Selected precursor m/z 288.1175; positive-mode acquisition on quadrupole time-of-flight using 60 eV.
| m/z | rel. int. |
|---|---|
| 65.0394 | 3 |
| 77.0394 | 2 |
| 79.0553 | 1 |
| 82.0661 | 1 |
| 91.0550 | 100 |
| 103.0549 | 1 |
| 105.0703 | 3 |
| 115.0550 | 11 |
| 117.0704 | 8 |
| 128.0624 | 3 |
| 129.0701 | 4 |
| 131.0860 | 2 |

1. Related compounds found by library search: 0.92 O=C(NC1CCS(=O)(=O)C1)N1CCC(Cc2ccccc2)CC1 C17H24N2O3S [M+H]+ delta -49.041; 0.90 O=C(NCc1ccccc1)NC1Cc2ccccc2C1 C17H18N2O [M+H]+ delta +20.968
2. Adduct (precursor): [M+H]+
3. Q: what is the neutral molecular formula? C15H17N3OS
4. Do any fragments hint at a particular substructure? 91.0550 = benzyl/tropylium
5. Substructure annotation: amide, benzene ring, piperidine
6. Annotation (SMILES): O=C(c1cnns1)N1CCC(Cc2ccccc2)CC1
